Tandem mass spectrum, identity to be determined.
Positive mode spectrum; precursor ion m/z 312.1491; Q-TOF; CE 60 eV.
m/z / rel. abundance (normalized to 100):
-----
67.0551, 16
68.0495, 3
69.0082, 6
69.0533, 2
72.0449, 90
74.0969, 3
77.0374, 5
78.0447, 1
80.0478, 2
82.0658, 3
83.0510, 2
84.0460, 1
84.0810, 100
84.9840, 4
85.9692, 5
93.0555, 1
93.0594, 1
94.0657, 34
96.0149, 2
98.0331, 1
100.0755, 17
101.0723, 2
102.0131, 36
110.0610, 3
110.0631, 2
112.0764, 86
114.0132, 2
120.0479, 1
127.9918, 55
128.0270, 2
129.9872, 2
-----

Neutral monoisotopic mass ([M+H]+): 312.1491 - 1.0073 = 311.1418 Da
Formula: C13H21N5O2S, +0.7 ppm, RDBE 6 (one of 27 candidates at 10 ppm).
So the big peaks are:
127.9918 C3H2N3OS+, loss of C10H20N2O
112.0764 C6H10NO+, loss of C7H12N4OS
102.0131 C2H4N3S+, loss of C11H18N2O2
84.0810 C5H10N+, loss of C8H12N4O2S; tetrahydropyridinium (piperidine type)
72.0449 C3H6NO+, loss of C10H16N4OS
Solution: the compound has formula C13H21N5O2S and SMILES CCN(CC)C(=O)N1CCC(C(=O)Nc2nncs2)CC1.
